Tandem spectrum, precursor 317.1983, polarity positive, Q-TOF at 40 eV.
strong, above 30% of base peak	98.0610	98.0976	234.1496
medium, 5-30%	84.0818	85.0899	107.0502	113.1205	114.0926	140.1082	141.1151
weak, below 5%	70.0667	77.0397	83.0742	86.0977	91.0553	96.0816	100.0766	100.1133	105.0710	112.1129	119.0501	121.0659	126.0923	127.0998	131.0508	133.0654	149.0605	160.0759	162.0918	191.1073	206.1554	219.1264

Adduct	[M+H]+
Formula	C17H24N4O2
Smiles	Cn1cnnc1CN1CC(COc2ccccc2)OC(C)(C)C1
